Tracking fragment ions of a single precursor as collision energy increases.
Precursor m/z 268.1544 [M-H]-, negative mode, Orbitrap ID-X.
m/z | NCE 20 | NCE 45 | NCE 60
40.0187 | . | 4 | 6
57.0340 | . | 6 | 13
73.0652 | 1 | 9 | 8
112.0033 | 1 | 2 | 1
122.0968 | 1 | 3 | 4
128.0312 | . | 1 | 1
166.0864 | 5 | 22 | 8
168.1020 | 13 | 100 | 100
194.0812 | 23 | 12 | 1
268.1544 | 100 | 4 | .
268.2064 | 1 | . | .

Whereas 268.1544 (C14H22NO4-) is the most intense fragment under gentle conditions, 168.1020 (C9H14NO2-) prevails under harsh ones.
FORMULA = C14H23NO4
SMILES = CC(C)(C)OC(=O)N1CC2(CCCC2)CC1C(=O)O
